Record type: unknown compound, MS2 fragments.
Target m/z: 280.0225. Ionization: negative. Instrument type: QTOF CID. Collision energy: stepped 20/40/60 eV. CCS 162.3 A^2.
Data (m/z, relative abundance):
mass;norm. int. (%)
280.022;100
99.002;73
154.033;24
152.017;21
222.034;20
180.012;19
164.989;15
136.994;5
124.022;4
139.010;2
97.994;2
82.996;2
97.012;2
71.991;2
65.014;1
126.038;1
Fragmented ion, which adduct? [M-H]-. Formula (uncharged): C11H11N3O2S2. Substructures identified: amide; thiophene; thiazole. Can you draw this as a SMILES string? CN(CC(=O)Nc1nccs1)C(=O)c1ccsc1.
